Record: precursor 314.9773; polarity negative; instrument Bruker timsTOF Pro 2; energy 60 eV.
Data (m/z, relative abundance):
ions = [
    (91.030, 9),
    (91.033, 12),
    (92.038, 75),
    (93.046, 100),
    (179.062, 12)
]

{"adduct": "[M-H]-", "neutral_mass": "315.9840", "precursor_ion": "C12H9Cl2N2O2S-", "fragments": "93.046 C5H5N2-; 92.038 C5H4N2-; 91.030 C5H3N2-", "formula": "C12H10Cl2N2O2S", "rdbe": "8", "groups": "aniline nitrogen; sulfonamide; benzene ring; pyridine; aryl chloride", "smiles": "Cc1c(Cl)ccc(S(=O)(=O)Nc2ccncc2)c1Cl"}
